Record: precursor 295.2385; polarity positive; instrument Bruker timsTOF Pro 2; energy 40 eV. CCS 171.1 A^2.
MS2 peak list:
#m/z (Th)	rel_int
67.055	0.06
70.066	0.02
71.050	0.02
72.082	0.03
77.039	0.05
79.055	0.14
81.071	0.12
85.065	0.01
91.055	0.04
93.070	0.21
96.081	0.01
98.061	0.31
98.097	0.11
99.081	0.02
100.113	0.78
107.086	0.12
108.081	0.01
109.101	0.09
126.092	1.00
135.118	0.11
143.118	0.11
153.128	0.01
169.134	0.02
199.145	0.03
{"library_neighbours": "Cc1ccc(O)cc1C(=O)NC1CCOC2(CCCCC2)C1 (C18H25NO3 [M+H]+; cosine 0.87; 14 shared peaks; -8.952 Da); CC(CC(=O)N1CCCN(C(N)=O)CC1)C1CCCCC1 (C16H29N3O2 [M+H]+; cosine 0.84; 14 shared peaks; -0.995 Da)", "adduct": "[M+H]+", "neutral_mass": "294.2307", "formula": "C17H30N2O2", "fragments": "126.092 C7H12NO+; 100.113 C6H14N+; 98.061 C5H8NO+; 93.070 C7H9+; 79.055 C6H7+", "smiles": "C=C(C)CN(CC)C(=O)NC1CCOC2(CCCCC2)C1"}
